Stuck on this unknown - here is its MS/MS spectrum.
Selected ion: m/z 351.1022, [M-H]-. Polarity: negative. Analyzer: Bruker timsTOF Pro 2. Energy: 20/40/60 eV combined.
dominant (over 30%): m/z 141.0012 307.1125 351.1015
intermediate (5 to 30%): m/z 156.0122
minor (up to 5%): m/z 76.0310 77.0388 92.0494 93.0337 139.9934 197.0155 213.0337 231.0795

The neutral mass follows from [M-H]- as 351.1022 + 1.0073 = 352.1095 Da.
Only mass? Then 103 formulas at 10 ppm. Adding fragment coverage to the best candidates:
C16H20N2O5S +0.5 ppm, 95%
C14H22F2N2O2S2 +1.1 ppm, 94%
C13H21FN2O6S -2.7 ppm, 94%
Formula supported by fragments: C16H20N2O5S, +0.5 ppm, RDBE 8.
Breaking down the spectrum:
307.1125 C15H19N2O3S-, loss of carbon dioxide (CO2)
213.0337 C8H9N2O3S-, loss of C8H10O2
156.0122 C6H6NO2S-, loss of C10H13NO3
141.0012 C6H5O2S-, loss of C10H14N2O3
92.0494 C6H6N-, loss of C10H13NO5S
Explained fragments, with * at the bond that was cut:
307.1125 *c1ccc(S(=O)(=O)NCC(=O)N2CC3CCCC3C2)cc1
156.0122 *NS(=O)(=O)c1ccc(*)cc1
141.0012 *c1ccc(S(*)(=O)=O)cc1
This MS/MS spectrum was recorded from C(NS(=O)(=O)c1ccc(C(=O)O)cc1)C(=O)N1CC2CCCC2C1, which has the formula C16H20N2O5S.
